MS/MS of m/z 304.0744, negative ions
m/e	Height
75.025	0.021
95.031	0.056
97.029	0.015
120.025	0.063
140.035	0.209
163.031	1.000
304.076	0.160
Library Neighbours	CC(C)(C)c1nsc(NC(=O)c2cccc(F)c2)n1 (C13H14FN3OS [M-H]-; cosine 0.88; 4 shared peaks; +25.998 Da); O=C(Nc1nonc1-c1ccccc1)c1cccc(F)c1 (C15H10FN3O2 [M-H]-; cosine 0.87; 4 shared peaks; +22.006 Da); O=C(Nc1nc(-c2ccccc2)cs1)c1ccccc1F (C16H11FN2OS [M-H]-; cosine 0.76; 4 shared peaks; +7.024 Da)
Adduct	[M-H]-
Neutral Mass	305.0812
Candidate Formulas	C14H12FN3O4 (+1.6 ppm), C10H11N9OS (+3.1 ppm), C17H11N3O3 (+5.4 ppm), C12H12ClN7O (+8.2 ppm), C8H17ClFN3O6 (+8.8 ppm); 55 CHNOPSFCl formulas within 10 ppm
Formula	C14H12FN3O4
Fragments	163.031 C8H4FN2O-; 140.035 C6H6NO3-; 95.031 C6H4F-
Groups	carboxylic acid, amide, benzene ring, aryl fluoride
Smiles	O=C(O)C1CC(NC(=O)c2noc(-c3cccc(F)c3)n2)C1
Instrument	Bruker timsTOF Pro 2
Collision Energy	20/40/60 eV combined
Ccs	185.6
